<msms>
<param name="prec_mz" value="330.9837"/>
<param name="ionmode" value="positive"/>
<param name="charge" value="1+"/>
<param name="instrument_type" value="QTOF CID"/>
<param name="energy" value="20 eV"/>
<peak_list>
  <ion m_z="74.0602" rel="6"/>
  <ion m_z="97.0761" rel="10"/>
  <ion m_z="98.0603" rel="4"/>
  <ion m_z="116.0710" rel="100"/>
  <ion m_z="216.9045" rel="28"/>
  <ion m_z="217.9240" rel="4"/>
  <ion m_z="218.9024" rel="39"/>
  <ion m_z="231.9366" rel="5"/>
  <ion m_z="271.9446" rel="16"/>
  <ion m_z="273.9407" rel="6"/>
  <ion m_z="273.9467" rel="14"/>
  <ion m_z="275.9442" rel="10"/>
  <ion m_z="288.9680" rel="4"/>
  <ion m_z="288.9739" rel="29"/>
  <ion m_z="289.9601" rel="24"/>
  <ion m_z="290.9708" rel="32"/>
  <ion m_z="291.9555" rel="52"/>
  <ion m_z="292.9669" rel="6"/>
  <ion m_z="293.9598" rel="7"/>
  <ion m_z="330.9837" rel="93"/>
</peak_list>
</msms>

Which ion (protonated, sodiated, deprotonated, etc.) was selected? [M+H]+. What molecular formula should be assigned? C12H12BrClN2O2. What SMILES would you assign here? CC(=O)N1CC(NC(=O)c2cccc(Br)c2Cl)C1.
